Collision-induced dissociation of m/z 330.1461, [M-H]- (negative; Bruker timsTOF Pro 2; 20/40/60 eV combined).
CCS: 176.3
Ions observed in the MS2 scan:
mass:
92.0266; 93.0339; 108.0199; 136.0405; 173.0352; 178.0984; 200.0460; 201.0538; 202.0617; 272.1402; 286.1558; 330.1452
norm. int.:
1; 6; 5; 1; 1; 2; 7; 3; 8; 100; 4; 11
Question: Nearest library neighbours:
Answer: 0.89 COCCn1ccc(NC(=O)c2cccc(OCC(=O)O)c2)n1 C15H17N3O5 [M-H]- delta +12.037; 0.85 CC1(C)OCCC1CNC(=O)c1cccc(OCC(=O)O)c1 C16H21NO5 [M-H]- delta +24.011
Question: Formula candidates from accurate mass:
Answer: C17H21N3O4 (+0.5 ppm), C10H21N9O2S (-1.6 ppm), C12H21F4N3O3 (+4.4 ppm), C10H18FN9O3 (+5.2 ppm), C15H18FN7O (-7.0 ppm); 44 CHNOPSFCl formulas within 10 ppm
Question: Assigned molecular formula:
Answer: C17H21N3O4
Question: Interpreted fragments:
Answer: 272.1402 C15H18N3O2-; 202.0617 C10H8N3O2-; 200.0460 C10H6N3O2-
Question: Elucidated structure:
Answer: CC(C)CCn1ccc(NC(=O)c2cccc(OCC(=O)O)c2)n1
